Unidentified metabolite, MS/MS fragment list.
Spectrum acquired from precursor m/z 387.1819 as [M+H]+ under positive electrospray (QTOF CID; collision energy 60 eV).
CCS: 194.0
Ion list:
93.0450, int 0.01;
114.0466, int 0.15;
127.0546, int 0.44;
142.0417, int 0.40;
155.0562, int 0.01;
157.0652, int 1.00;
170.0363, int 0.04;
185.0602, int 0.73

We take [M+H]+, so the intact neutral weighs 387.1819 - 1.0073 = 386.1746 Da.
91 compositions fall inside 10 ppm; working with C23H22N4O2 (+0.9 ppm; RDBE 15).
Peak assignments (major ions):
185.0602 C12H9O2+, loss of C11H14N4
157.0652 C11H9O+, loss of C12H14N4O
142.0417 C8H4N3+, loss of C15H19NO2
127.0546 C10H7+, loss of C13H16N4O2
114.0466 C9H6+, loss of C14H17N4O2
Best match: COc1ccc(C(=O)N2CCC(c3nnc4ccccn34)CC2)c2ccccc12 [C23H22N4O2]
